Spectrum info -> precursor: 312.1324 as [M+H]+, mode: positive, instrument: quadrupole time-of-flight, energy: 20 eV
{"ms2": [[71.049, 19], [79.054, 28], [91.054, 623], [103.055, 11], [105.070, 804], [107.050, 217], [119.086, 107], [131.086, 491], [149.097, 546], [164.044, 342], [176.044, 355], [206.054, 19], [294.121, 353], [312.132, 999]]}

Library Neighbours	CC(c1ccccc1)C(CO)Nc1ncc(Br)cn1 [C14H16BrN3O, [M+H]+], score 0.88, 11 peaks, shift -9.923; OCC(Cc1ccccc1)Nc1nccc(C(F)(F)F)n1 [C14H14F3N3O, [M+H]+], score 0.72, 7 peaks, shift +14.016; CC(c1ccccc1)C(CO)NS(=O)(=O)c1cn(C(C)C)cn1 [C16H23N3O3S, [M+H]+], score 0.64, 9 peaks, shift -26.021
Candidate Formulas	C17H20ClF2N (-0.4 ppm), C15H16F3N3O (+1.9 ppm), C18H15F2N3 (+5.5 ppm); 36 CHNOPSFCl formulas within 10 ppm
Formula	C15H16F3N3O
Name	3-phenyl-2-{[4-(trifluoromethyl)pyrimidin-2-yl]amino}butan-1-ol
Smiles	CC(c1ccccc1)C(CO)Nc1nccc(C(F)(F)F)n1
